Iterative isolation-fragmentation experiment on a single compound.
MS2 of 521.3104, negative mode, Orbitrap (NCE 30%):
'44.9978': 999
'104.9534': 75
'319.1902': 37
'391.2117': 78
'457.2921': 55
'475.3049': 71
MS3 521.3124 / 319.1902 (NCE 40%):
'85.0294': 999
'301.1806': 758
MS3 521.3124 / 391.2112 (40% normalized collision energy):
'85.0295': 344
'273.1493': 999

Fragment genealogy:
C29H45O8-, minus C10H18O4 gives C19H27O4-
C29H45O8-, minus C7H14O2 gives C22H31O6-
Question: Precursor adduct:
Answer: [M+HCOO]-
Question: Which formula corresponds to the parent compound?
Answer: C28H44O6
Question: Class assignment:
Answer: Lipids and lipid-like molecules > Steroids and steroid derivatives > Bile acids, alcohols and derivatives
Question: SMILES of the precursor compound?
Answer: C=C(CC(O)C(C)(O)C1CCC2(O)C3=CC(=O)C4CC(O)C(O)CC4(C)C3CCC12C)C(C)C
Question: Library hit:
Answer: Ergosta-7,24(28)-dien-6-one, 2,3,14,20,22-pentahydroxy-, (2beta,3beta,5beta,22R)-
Question: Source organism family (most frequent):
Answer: Polyporaceae
